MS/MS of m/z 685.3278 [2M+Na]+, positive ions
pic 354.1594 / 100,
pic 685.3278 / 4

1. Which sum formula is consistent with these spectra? C18H22FN3O2
2. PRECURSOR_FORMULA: C36H44F2N6NaO4+
3. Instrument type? Bruker timsTOF Pro 2
4. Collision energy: 20 eV
5. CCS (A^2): 266.4
